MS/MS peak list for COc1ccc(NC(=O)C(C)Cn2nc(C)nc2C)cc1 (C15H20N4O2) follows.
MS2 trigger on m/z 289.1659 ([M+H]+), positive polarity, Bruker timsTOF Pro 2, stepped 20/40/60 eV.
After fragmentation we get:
m/z|abundance|Annotation
95.049|14|C6H7O+
98.072|23|C4H8N3+
122.061|100|C7H8NO+
136.077|6|C8H10NO+
150.056|5|C8H8NO2+
164.108|5|C10H14NO+
166.098|7|C8H12N3O+
192.103|47|C11H14NO2+
289.166|45|C15H21N4O2+
Ion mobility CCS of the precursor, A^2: 171.8
